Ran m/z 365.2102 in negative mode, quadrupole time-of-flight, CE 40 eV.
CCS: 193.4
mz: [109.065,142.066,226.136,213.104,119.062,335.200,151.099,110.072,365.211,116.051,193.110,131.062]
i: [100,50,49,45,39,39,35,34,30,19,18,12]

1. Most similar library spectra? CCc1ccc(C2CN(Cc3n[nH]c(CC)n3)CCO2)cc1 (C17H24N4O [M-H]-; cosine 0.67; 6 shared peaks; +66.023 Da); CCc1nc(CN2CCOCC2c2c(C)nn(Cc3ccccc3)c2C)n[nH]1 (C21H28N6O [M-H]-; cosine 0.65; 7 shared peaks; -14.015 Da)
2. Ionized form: [M-H]-
3. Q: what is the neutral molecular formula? C20H26N6O
4. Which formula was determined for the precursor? C20H25N6O-
5. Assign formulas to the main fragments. 226.136 C14H16N3-; 213.104 C13H13N2O-; 142.066 C10H8N-
6. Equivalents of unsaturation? 11
7. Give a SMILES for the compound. CCc1nc(CN2CCOCC2c2c(C)nn(-c3ccccc3)c2C)n[nH]1
8. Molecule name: 3-(3,5-dimethyl-1-phenyl-1H-pyrazol-4-yl)-4-[(5-ethyl-1H-1,2,4-triazol-3-yl)methyl]morpholine
